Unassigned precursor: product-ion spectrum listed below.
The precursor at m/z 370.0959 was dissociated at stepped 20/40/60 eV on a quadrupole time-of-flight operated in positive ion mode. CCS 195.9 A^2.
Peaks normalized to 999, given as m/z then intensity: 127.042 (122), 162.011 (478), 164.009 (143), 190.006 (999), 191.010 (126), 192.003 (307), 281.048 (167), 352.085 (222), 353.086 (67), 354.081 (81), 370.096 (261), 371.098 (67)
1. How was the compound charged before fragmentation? [M+H]+
2. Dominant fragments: 352.085 C19H15ClN3O2+; 281.048 C16H10ClN2O+; 190.006 C10H5ClNO+; 162.011 C9H5ClN+; 127.042 C9H5N+
3. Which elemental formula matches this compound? C19H16ClN3O3
4. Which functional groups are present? amide, benzene ring, pyridine, aryl chloride
5. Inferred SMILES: NC(=O)CCOc1ccc(NC(=O)c2cc(Cl)cc3cccnc23)cc1
